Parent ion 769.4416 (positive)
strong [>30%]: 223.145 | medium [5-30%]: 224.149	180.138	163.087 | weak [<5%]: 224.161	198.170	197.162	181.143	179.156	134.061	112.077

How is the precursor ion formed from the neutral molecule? [2M+H]+
Proposed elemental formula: C21H28N4O3
Ion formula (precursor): C42H57N8O6+
Fragmentation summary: 223.145 C12H19N2O2+; 180.138 C11H18NO+; 163.087 C9H11N2O+
Canonical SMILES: O=C(NCCc1noc2ccccc12)NC1CCC(C(=O)N2CCCCC2)C1
Instrument: Bruker timsTOF Pro 2
CE: 60 eV
Collision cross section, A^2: 282.8
